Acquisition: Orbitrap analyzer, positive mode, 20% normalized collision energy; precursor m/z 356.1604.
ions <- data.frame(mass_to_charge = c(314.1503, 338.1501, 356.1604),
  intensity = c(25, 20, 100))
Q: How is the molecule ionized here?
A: [M+H]+
Q: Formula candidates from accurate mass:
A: C19H21N3O4 (-0.2 ppm), C10H23FN7O4P (-0.5 ppm), C14H22ClN7O2 (+2.2 ppm), C19H24ClF2NO (+4.7 ppm); 30 CHNOPSFCl formulas within 5 ppm
Q: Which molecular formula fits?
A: C19H21N3O4
Q: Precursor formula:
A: C19H22N3O4+
Q: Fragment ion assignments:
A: 338.1501 C19H20N3O3+, 314.1503 C17H20N3O3+
Q: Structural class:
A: Organoheterocyclic compounds > Quinolines and derivatives
Q: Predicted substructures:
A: amide; benzene ring; pyridine; piperidine
Q: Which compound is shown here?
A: N-(4-{1,4-DIOXA-8-AZASPIRO[4.5]DECANE-8-CARBONYL}QUINOLIN-8-YL)ACETAMIDE
Q: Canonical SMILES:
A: CC(=O)Nc1cccc2c(C(=O)N3CCC4(CC3)OCCO4)ccnc12
